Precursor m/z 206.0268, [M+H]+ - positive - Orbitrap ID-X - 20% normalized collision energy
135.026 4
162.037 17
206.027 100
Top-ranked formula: C10H7NO2S
Give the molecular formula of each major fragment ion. 162.037 C9H8NS+
Identify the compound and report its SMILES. O=C(O)c1ccc(-c2cscn2)cc1
